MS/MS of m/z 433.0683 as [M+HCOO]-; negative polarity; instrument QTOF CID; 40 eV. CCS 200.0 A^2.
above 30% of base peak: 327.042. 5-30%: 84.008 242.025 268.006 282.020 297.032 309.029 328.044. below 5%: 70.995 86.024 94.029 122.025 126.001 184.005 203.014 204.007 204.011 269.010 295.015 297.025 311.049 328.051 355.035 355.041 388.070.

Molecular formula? C16H15F3N2O4S
List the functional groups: ester, amide, alcohol, methoxy, benzene ring, thiazole, trifluoromethyl
Tentative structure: COC(=O)C(O)CNC(=O)Cc1csc(-c2cccc(C(F)(F)F)c2)n1
